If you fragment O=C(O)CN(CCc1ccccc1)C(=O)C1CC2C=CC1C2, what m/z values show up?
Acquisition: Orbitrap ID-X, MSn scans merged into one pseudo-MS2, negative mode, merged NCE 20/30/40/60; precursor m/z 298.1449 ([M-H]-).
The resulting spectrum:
[
84.0453 / 1000 "C4H6NO-"
150.0922 / 629 "C9H12NO-"
298.1444 / 479 "C18H20NO3-"
74.0247 / 319 "C2H4NO2-"
232.0974 / 244 "C13H14NO3-"
178.0869 / 142 "C10H12NO2-"
128.0353 / 114 "C5H6NO3-"
194.0821 / 99 "C10H12NO3-"
91.0552 / 77 "C7H7-"
41.9983 / 70 "CNO-"
86.0247 / 27 "C3H4NO2-"
82.0297 / 23 "C4H4NO-"
]
